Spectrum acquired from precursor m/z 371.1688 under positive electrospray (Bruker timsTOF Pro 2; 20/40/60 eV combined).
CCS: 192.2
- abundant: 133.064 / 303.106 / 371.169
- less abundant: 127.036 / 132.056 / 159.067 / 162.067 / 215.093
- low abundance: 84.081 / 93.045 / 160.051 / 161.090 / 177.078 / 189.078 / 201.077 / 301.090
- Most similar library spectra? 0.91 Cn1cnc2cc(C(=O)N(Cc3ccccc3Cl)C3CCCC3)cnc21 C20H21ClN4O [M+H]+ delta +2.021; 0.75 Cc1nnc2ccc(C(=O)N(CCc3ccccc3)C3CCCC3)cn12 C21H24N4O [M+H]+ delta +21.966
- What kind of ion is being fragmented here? [M+H]+
- Possible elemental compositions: C18H25F2N2O2P (-1.7 ppm), C20H20F2N4O (+2.7 ppm), C12H24F6N4S (-2.9 ppm); 79 CHNOPSFCl formulas within 10 ppm
- What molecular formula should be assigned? C20H20F2N4O
- Translate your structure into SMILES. Cn1cnc2cc(C(=O)N(Cc3cc(F)ccc3F)C3CCCC3)cnc21
